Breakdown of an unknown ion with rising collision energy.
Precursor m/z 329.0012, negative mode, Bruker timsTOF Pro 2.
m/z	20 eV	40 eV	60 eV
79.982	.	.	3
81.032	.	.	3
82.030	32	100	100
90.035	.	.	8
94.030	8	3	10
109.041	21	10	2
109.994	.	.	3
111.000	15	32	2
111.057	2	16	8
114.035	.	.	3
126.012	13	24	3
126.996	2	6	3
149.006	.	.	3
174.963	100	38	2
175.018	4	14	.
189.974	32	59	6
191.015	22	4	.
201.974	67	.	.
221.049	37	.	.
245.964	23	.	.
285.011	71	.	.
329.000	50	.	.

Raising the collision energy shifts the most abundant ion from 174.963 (C6H4ClO2S-) to 82.030 (C4H4NO-).
Question: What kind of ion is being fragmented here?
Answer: [M-H]-
Question: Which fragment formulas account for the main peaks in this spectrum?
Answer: 285.011 C11H10ClN2O3S-, 245.964 C8H5ClNO4S-, 201.974 C7H5ClNO2S-, 189.974 C6H5ClNO2S-, 175.018 C5H7N2O3S-, 174.963 C6H4ClO2S-, 111.057 C5H7N2O-, 111.000 C6H4Cl-
Question: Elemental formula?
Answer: C12H11ClN2O5S
Question: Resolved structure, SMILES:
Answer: Cc1cc(CNS(=O)(=O)c2cc(Cl)cc(C(=O)O)c2)no1
Question: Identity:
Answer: 3-chloro-5-{[(5-methyl-1,2-oxazol-3-yl)methyl]sulfamoyl}benzoic acid
